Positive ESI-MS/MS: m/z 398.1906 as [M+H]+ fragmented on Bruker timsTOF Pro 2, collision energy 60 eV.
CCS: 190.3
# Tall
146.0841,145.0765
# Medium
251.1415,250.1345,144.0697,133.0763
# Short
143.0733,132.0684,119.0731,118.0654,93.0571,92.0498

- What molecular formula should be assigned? C22H27N3O2S
- Structure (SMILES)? Cc1ccn2c(CNc3cccc(CS(=O)(=O)C4CCCCC4)c3)cnc2c1
